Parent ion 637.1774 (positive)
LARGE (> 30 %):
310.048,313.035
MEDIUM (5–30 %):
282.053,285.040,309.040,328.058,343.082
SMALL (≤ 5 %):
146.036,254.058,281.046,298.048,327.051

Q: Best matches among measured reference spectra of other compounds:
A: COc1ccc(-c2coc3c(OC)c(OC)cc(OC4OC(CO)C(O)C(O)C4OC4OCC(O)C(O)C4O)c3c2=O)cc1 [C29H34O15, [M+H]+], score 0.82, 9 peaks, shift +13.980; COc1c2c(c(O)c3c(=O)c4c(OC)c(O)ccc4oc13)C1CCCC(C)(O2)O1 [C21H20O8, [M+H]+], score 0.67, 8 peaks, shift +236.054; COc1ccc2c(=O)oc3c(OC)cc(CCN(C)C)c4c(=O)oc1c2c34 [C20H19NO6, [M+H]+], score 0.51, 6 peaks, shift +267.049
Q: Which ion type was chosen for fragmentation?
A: [M+H]+
Q: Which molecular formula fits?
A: C29H32O16
Q: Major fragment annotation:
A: 343.082 C18H15O7+; 313.035 C16H9O7+; 310.048 C17H10O6+; 285.040 C15H9O6+; 282.053 C16H10O5+
Q: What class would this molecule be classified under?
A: Isoflavonoid O-glycosides
Q: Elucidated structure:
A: C(OC1OCC(O)(CO)C1O)C1OC(Oc2cc3occ(-c4ccc5c(c4)OCO5)c(=O)c3c(OC)c2OC)C(O)C(O)C1O
Q: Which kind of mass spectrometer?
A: Orbitrap ID-X
Q: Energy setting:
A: NCE 60
